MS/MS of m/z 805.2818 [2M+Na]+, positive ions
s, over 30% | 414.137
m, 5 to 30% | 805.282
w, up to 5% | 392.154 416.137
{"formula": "C20H25NO5S", "instrument": "Bruker timsTOF Pro 2", "collision_energy": "20 eV", "ccs": "284.6"}
